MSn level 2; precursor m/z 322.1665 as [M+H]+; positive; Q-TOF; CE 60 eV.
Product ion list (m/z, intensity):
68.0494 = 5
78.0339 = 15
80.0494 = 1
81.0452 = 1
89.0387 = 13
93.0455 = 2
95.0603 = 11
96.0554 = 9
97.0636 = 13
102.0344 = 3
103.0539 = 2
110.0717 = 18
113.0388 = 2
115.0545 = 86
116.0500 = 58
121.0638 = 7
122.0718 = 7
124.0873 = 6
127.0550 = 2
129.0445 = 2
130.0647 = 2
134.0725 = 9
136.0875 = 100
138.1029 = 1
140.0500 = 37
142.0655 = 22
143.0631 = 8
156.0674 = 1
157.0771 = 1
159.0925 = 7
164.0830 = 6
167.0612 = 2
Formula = C18H19N5O
Smiles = c1(C2(NC(=O)C3CCc4nnc(C)n4C3)CC2)ccc(C#N)cc1
